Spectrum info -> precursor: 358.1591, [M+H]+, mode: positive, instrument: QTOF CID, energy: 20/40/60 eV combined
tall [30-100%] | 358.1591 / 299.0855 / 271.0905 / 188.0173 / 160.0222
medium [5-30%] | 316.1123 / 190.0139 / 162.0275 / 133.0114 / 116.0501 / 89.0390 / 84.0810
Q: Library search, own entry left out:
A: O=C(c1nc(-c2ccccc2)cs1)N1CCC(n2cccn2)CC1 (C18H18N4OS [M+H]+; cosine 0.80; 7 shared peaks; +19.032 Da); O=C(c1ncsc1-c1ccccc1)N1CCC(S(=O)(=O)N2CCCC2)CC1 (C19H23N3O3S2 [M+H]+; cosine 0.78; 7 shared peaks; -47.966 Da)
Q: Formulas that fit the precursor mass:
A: C19H23N3O2S (+2.0 ppm), C11H19N9O5 (+2.5 ppm), C21H21F2NO2 (-6.2 ppm); 67 CHNOPSFCl formulas within 10 ppm
Q: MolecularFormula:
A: C19H23N3O2S
Q: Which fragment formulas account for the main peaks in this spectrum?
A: 271.0905 C15H15N2OS+, 188.0173 C10H6NOS+, 160.0222 C9H6NS+
Q: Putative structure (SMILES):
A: CC(C)N1C(=O)CN(C(=O)c2nc(-c3ccccc3)cs2)CC1(C)C
